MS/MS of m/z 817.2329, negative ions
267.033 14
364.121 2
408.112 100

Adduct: [2M-H]-
Formula: C19H23NO7S
Precursor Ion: C38H45N2O14S2-
Fragments: 408.112 C19H22NO7S-; 267.033 C12H11O5S-
Smiles: C1CCCN(S(=O)(=O)c2ccc3oc(C(=O)OCC)c(C)c3c2)C(C(=O)O)C1
Instrument: Bruker timsTOF Pro 2
Collision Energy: 40 eV
Ccs: 265.4
